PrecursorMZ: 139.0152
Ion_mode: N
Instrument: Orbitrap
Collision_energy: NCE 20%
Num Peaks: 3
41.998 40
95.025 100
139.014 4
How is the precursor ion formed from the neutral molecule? [M-H]-
Determine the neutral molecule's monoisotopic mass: 140.0222
Suggest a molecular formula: C5H4N2O3
Assign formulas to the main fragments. 95.025 C4H3N2O-, 41.998 CNO-
Name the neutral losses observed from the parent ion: CO2 (carbon dioxide) to 95.025
Proposed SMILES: O=C(O)c1cn[nH]c(=O)c1
